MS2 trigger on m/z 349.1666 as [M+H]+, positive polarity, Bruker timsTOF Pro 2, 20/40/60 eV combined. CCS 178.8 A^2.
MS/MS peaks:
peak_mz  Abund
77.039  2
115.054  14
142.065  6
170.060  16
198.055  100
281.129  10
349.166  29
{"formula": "C20H20N4O2", "smiles": "O=C(c1cccnc1Oc1ccccc1)N1CCCC(n2cccn2)C1", "name": "2-phenoxy-3-[3-(1H-pyrazol-1-yl)piperidine-1-carbonyl]pyridine"}
